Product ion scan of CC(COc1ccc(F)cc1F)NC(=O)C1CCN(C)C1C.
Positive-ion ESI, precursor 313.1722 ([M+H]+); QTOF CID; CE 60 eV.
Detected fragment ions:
strong (>30%): 101.0203 129.0153
medium (5-30%): 82.0660 95.0299 96.0816 98.0971 113.0203 115.0362 126.0919 143.0311
weak (<5%): 69.0344 83.0741
Collision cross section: 175.4
